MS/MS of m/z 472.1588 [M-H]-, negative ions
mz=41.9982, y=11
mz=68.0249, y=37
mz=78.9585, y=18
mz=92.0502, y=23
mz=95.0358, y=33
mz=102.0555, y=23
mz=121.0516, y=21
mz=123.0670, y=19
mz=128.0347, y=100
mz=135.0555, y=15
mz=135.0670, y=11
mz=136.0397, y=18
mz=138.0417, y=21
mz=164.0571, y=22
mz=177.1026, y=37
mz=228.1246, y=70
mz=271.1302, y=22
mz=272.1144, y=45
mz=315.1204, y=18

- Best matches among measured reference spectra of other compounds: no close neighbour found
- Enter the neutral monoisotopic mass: 473.1659
- Formula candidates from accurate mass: C20H23N7O7 (+0.4 ppm), C16H27F4N7OS2 (+1.3 ppm), C17H29F6NO5S (-2.1 ppm), C16H30F2N5O5PS (-2.7 ppm), C32H19N5 (+4.3 ppm); 129 CHNOPSFCl formulas within 5 ppm
- Assigned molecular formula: C20H23N7O7
- Which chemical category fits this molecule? Pterins and derivatives
- NPClassifier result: Alkaloids / Pseudoalkaloids / pteridine alkaloids
- Functional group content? carboxylic acid, amide, aniline nitrogen, benzene ring, pyrimidine
- Proposed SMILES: Nc1nc(=O)c2c([nH]1)NCC(CNc1ccc(C(=O)NC(CCC(=O)O)C(=O)O)cc1)N2C=O
- Chemical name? Calcium levofolinate
- Usual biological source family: Hominidae
- Instrument: Orbitrap ID-X
- CE: NCE 60
